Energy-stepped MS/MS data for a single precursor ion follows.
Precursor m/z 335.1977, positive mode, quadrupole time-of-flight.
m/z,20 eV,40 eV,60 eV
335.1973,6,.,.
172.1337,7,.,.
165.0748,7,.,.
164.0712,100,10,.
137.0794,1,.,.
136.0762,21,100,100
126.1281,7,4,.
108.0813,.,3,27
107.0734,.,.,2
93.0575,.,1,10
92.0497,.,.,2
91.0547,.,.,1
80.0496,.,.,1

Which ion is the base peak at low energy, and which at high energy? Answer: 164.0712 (C9H10NO2+) and 136.0762 (C8H10NO+), respectively.
ADDUCT: [M+H]+
FRAGMENTS: 164.0712 C9H10NO2+, 136.0762 C8H10NO+, 108.0813 C7H10N+, 93.0575 C6H7N+
FORMULA: C18H26N2O4
SMILES: Cc1cc(C)c(CC(=O)NC(C(=O)O)C2CCCCCC2)c(=O)[nH]1
